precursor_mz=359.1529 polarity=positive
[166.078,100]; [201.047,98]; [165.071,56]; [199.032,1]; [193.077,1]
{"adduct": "[M+H]+", "neutral_mass": "358.1448", "formula": "C20H23ClN2O2", "fragments": "201.047 C13H10Cl+; 166.078 C13H10+; 165.071 C13H9+", "rdbe": "10", "smiles": "c1ccc(C(c2ccccc2Cl)N2CCN(CCC(=O)O)CC2)cc1", "instrument": "Bruker timsTOF Pro 2", "collision_energy": "40 eV", "ccs": "189.2"}
